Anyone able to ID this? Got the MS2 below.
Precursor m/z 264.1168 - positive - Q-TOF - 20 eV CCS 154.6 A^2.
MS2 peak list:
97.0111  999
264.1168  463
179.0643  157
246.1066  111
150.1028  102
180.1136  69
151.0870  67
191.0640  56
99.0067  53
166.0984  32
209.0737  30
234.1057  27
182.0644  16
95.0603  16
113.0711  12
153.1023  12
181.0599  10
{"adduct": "[M+H]+", "formula": "C13H17N3OS", "name": "(2S,3S)-2-(1-methyl-1H-imidazol-2-yl)-N-[(thiophen-2-yl)methyl]oxolan-3-amine", "smiles": "Cn1ccnc1C1OCCC1NCc1cccs1"}
